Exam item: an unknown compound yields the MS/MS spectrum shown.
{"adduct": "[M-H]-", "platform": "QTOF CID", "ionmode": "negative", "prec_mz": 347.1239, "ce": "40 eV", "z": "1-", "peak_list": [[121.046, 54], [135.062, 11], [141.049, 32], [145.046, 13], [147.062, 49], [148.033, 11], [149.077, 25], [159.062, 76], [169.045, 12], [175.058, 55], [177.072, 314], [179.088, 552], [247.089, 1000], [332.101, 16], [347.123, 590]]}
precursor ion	C18H20FN2O2S-
formula	C18H21FN2O2S
rdbe	9
smiles	CC(C)c1cnc(NC(=O)C2(c3ccc(F)cc3)CCOCC2)s1
